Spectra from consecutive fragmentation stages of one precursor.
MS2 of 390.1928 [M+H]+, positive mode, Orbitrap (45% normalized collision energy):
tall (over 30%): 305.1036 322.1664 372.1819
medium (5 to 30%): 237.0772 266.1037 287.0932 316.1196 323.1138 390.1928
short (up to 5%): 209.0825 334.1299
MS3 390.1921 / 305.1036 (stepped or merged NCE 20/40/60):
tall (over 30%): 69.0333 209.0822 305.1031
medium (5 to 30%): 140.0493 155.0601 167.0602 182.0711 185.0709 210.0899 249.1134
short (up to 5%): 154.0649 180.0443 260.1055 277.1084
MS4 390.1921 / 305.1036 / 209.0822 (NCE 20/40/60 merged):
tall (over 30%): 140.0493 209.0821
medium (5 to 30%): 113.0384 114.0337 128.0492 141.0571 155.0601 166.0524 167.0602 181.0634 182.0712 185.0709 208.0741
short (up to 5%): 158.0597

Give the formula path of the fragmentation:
C22H24N5O2+, minus C5H11N gives C17H13N4O2+, minus C5H4O2 gives C12H9N4+
1. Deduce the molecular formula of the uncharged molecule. C22H23N5O2
2. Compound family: Pyridines and derivatives / Phenylpyridines
3. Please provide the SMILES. CC1(C)CN(C(=O)c2ccc(-c3cccc4nc(NC(=O)C5CC5)nn34)cc2)C1
4. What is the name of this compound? Solcitinib
